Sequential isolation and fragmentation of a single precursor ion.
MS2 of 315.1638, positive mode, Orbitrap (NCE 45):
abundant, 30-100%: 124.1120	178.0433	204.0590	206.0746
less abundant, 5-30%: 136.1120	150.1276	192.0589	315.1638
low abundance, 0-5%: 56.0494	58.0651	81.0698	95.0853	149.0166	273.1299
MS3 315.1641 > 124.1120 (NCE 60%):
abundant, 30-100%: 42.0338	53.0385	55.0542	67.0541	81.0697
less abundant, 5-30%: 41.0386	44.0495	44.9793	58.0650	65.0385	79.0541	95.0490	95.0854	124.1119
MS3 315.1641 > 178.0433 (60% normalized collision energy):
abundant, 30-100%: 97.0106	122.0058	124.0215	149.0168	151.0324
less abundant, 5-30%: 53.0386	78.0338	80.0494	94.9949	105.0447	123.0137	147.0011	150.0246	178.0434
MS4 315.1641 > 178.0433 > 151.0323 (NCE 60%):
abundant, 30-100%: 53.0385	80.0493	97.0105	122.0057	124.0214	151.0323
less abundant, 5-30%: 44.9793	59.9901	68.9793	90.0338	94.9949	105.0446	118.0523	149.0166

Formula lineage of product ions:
C17H23N4S+ -(C9H9N3S)-> C8H14N+
C17H23N4S+ -(C9H15N)-> C8H8N3S+ -(CHN)-> C7H7N2S+
Question: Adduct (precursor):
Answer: [M+H]+
Question: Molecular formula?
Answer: C17H22N4S
Question: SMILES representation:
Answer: Cc1csc2c(N3CC(N4CC5CCCC5C4)C3)ncnc12
